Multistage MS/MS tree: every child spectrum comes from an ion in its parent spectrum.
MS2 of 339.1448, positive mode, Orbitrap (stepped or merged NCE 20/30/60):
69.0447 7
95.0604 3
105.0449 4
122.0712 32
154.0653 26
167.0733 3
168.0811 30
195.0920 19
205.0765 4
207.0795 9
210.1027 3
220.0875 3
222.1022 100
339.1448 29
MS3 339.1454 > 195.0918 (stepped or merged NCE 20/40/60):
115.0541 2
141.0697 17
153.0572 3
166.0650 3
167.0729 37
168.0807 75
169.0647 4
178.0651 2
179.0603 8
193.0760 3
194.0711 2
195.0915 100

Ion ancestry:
C18H19N4O3+ -(C5H8N2O3)-> C13H11N2+
1. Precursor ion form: [M+H]+
2. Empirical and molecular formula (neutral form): C18H18N4O3
3. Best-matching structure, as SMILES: O=C(O)CCC(=O)N1CCc2[nH]cnc2C1c1cccc2[nH]ccc12
